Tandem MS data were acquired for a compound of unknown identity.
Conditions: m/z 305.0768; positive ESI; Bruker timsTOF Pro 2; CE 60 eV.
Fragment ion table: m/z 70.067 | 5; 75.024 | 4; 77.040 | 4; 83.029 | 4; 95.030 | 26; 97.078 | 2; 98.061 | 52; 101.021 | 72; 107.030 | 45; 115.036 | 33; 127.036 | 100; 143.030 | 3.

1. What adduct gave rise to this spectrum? [M+H]+
2. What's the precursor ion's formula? C12H15F2N2O3S+
3. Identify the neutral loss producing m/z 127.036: C5H10N2O3S
4. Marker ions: 70.067 = pyrrolinium (proline/pyrrolidine immonium)
5. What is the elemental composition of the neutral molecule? C12H14F2N2O3S
6. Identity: 2,5-difluoro-4-methyl-N-(1-methyl-5-oxopyrrolidin-3-yl)benzene-1-sulfonamide
7. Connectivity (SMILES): Cc1cc(F)c(S(=O)(=O)NC2CC(=O)N(C)C2)cc1F
